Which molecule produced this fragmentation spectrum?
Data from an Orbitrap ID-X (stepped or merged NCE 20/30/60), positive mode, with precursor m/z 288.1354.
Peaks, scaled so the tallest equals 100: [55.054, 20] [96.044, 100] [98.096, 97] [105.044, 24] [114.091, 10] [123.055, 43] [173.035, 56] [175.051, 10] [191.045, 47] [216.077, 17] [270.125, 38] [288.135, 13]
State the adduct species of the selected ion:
[M+H]+
Elemental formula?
C15H17N3O3
Substructure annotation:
amide; alcohol; pyridine; pyrimidine
Annotated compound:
N-cyclobutyl-N-(2-hydroxyethyl)-4-oxo-4H-pyrido[1,2-a]pyrimidine-3-carboxamide
Top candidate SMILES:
O=C(c1cnc2ccccn2c1=O)N(CCO)C1CCC1
